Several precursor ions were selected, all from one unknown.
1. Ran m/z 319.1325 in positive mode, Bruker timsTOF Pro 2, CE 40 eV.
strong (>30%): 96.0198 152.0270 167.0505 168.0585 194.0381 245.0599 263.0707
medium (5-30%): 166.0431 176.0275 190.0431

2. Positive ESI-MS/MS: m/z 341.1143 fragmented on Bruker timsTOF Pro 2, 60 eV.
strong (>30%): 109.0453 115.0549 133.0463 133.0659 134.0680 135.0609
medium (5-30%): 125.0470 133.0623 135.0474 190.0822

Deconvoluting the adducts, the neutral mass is 318.1252 from 319.1325 as [M+H]+; 318.1251 from 341.1143 as [M+Na]+.
Best-fit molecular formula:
C16H19ClN4O
Fragmentation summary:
from the [M+Na]+ precursor, 190.0822 C7H11N4NaO+; 134.0680 C5H9N3Na+; 115.0549 C9H7+
Structure, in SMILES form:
CC1Cc2cc(Cl)ccc2N1C(=O)c1ncn(C(C)(C)C)n1
